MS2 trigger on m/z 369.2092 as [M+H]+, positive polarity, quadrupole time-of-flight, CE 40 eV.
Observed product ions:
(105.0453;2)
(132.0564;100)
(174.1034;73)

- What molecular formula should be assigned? C21H25FN4O
- SMILES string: CC(C)n1ncc2cc(CN3CCC(Oc4ccc(F)cc4)CC3)cnc21
- Proposed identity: 4-(4-fluorophenoxy)-1-{[1-(propan-2-yl)-1H-pyrazolo[3,4-b]pyridin-5-yl]methyl}piperidine
